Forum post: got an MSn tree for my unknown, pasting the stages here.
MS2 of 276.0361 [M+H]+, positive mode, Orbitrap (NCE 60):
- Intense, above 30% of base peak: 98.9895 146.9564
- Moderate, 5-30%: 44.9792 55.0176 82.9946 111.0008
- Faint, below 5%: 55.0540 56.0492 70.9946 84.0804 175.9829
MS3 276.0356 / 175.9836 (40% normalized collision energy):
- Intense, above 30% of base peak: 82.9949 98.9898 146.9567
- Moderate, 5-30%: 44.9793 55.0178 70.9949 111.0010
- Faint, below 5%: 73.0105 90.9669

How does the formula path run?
C10H14NO4S2+, minus C5H8O2 gives C5H6NO2S2+
1. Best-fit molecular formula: C10H13NO4S2
2. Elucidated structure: O=C(O)C1CCCN(S(=O)(=O)c2cccs2)C1
